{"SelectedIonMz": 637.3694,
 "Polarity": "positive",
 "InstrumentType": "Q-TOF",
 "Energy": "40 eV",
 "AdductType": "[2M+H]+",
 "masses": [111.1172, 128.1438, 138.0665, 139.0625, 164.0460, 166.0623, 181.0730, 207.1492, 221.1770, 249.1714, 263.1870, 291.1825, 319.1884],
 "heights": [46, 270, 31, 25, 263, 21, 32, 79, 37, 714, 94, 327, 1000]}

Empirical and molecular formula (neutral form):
C15H22N6O2
Peak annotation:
319.1884 C15H23N6O2+, 128.1438 C8H18N+, 111.1172 C8H15+
Elucidated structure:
Cc1nc(Cn2cc(C(=O)NCC3(C)CCCCC3)nn2)no1
State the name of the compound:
1-[(5-methyl-1,2,4-oxadiazol-3-yl)methyl]-N-[(1-methylcyclohexyl)methyl]-1H-1,2,3-triazole-4-carboxamide
